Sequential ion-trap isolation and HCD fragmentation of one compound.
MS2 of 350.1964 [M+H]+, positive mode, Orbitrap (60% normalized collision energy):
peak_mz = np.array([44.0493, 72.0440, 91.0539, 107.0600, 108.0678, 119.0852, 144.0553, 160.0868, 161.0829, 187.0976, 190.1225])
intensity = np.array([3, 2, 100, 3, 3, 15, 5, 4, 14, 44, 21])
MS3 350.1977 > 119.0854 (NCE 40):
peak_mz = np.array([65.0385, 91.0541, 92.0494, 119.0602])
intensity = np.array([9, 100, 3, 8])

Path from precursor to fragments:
C20H24N5O+ -(C11H13N5O)-> C9H11+
Provide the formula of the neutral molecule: C20H23N5O. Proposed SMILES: CCC(C(=O)NCCNc1ccc(-n2cccc2)nn1)c1ccccc1.
